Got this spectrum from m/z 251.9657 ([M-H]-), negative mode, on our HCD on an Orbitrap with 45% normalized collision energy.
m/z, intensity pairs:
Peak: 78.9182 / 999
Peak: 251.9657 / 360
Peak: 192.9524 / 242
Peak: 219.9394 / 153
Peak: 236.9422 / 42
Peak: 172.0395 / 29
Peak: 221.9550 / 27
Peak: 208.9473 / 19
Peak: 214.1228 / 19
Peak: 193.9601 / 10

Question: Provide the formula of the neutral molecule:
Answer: C10H8BrNO2
Question: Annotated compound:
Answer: Methyl 6-bromo-1H-indole-3-carboxylate
Question: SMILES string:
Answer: COC(=O)c1c[nH]c2cc(Br)ccc12
